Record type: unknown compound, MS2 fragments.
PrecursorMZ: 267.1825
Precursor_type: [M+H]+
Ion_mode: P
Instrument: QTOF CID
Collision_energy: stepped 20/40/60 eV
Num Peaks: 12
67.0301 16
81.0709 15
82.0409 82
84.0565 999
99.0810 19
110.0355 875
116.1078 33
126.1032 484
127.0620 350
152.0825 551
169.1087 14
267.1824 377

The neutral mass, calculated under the [M+H]+ assumption, is 267.1825 - 1.0073 = 266.1752 Da.
Neutral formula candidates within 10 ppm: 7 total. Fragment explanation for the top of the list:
C10H23FN4O3 -0.7 ppm, 46%
C11H27N2O3P -2.7 ppm, 100%
C13H22N4O2 +3.6 ppm, 100%
Tie-break: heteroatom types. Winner C13H22N4O2 (+3.6 ppm, RDBE 5); runner-up C11H27N2O3P needs more element kinds.
Fragment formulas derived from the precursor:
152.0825 C7H10N3O+, loss of C6H13NO
127.0620 C4H7N4O+, loss of C9H16O
126.1032 C6H12N3+, loss of C7H11NO2
110.0355 C4H4N3O+, loss of C9H19NO
84.0565 C3H6N3+, loss of C10H17NO2
Assign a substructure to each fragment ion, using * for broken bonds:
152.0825 *C(=O)Nc1ccnn1C(C)C
127.0620 *NC(=O)Nc1ccnn1*
126.1032 *Nc1ccnn1C(C)C
110.0355 *C(=O)Nc1ccnn1*
Compound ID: 1-(4-methyloxan-4-yl)-3-[1-(propan-2-yl)-1H-pyrazol-5-yl]urea; molecular formula C13H22N4O2; SMILES CC(C)n1nccc1NC(=O)NC1(C)CCOCC1
